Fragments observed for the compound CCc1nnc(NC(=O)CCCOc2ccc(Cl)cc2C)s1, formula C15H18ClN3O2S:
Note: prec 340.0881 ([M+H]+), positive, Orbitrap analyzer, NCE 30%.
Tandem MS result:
big peaks (>30%)	130.0431
mid-size peaks (5-30%)	69.0333,198.0693,211.0520
small peaks (<5%)	155.0256,193.0412
